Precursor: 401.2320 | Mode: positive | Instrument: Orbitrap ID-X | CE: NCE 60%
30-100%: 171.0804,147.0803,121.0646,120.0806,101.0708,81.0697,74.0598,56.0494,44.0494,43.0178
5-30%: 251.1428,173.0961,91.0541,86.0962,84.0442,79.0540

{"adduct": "[M+H]+", "formula": "C24H32O5", "class": "Lipids and lipid-like molecules > Steroids and steroid derivatives > Pregnane steroids", "name": "deprodone propionate", "smiles": "CCC(=O)OC1(C(C)=O)CCC2C3CCC4=CC(=O)C=CC4(C)C3C(O)CC21C"}
